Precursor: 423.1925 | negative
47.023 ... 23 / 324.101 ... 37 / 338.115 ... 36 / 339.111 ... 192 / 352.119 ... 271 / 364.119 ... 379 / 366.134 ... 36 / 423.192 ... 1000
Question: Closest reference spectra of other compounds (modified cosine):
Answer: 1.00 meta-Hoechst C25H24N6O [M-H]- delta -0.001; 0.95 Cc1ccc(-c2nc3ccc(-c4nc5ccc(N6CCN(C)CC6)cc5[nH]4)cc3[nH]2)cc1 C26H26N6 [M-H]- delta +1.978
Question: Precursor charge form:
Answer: [M-H]-
Question: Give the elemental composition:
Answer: C25H24N6O
Question: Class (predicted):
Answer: Benzimidazoles / Phenylbenzimidazoles
Question: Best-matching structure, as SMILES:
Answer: CN1CCN(c2ccc3nc(-c4ccc5nc(-c6ccc(O)cc6)[nH]c5c4)[nH]c3c2)CC1
Question: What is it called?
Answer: Pibenzimol
Question: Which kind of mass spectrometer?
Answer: Orbitrap ID-X
Question: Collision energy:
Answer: stepped or merged NCE 20/60
